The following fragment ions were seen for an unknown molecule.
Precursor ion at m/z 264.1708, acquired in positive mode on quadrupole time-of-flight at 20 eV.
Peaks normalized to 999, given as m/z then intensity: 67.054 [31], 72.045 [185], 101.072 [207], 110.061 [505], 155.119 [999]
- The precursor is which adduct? [M+H]+
- Formula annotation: C14H21N3O2
- Annotation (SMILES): Cc1ccc(OC2CCN(C(=O)N(C)C)CC2)nc1
